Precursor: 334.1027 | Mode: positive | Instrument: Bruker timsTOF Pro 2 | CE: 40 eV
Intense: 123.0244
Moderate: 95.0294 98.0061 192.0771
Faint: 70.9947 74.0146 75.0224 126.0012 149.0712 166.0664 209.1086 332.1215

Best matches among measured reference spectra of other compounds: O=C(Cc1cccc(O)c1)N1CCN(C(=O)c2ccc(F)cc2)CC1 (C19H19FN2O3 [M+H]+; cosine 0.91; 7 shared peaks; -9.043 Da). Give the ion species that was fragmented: [M+H]+. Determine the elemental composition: C16H16FN3O2S. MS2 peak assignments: 126.0012 C5H4NOS+, 123.0244 C7H4FO+, 98.0061 C4H4NS+, 95.0294 C6H4F+. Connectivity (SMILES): O=C(Cc1cscn1)N1CCN(C(=O)c2ccc(F)cc2)CC1.
